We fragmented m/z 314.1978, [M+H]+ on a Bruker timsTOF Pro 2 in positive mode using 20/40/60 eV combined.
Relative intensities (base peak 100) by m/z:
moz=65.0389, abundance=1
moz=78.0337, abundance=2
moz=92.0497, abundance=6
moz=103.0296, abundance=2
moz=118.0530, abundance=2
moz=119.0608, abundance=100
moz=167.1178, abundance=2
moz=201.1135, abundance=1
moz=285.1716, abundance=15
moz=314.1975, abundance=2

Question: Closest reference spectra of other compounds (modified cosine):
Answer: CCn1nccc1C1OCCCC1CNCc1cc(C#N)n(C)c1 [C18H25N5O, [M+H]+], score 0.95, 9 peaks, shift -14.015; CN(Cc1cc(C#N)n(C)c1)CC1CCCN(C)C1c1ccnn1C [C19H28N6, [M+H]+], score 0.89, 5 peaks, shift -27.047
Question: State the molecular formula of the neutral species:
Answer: C17H23N5O
Question: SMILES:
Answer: Cn1cc(CNCC2CCCOC2c2ccnn2C)cc1C#N
Question: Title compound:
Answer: 1-methyl-4-[({[(2R,3S)-2-(1-methyl-1H-pyrazol-5-yl)oxan-3-yl]methyl}amino)methyl]-1H-pyrrole-2-carbonitrile
